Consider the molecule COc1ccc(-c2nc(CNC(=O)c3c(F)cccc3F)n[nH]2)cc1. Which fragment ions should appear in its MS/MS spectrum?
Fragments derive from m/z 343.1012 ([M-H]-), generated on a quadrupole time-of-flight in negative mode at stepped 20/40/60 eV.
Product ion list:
-----
119.0311 [69]
135.0365 [723]
229.0736 [916] C11H9N4O2-
268.0915 [99]
296.0856 [457] C16H11FN3O2-
308.0681 [158]
323.0932 [999] C17H12FN4O2-
343.1004 [70] C17H13F2N4O2-
-----
CCS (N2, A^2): 195.3
